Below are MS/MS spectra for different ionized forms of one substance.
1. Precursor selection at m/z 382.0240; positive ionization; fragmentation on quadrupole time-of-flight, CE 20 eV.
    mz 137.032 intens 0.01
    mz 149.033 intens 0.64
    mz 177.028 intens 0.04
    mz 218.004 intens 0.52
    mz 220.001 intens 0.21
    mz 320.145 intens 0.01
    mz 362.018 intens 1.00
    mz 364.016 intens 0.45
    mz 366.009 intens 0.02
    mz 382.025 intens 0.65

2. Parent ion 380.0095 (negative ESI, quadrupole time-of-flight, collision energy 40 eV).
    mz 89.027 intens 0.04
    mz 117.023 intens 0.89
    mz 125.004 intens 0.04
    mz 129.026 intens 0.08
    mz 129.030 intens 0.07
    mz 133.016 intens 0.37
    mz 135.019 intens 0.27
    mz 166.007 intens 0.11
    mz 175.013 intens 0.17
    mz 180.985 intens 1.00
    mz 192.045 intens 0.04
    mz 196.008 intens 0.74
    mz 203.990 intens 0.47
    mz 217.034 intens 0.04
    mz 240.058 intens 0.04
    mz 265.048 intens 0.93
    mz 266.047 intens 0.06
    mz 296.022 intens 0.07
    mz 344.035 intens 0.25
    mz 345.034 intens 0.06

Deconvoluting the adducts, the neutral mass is 381.0167 from 382.0240 as [M+H]+; 381.0168 from 380.0095 as [M-H]-.
Formula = C13H11ClF3N3O3S
Fragments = from the [M+H]+ precursor, 362.018 C13H11ClF2N3O3S+; 149.033 C5H4F3N2+
Smiles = CS(=O)(=O)c1ccc(Cl)c(NC(=O)Cn2ccc(C(F)(F)F)n2)c1
